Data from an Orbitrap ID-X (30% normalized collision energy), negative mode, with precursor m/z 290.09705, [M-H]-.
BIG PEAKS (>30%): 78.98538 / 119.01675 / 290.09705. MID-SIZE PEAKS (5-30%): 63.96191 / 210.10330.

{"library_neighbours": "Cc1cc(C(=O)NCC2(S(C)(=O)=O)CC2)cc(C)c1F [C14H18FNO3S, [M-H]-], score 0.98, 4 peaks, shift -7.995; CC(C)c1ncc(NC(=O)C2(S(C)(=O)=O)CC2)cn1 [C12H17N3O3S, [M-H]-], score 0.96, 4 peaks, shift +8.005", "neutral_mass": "291.1041", "candidate_formulas": "C14H17N3O2S (+0.6 ppm), C11H18FN3O3S (-3.3 ppm), C9H12F3N7O (-4.2 ppm); 17 CHNOPSFCl formulas within 5 ppm", "formula": "C14H17N3O2S", "precursor_ion": "C14H16N3O2S-", "fragments": "210.10330 C13H12N3-; 119.01675 C4H7O2S-; 78.98538 CH3O2S-; 63.96191 O2S-", "smiles": "Cc1ccc2ncnc(NCC3(S(C)(=O)=O)CC3)c2c1"}
